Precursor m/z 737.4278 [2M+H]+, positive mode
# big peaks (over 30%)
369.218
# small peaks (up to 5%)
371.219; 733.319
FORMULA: C22H28N2O3
RDBE: 10
INSTRUMENT: Bruker timsTOF Pro 2
COLLISION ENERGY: 20 eV
CCS: 254.2
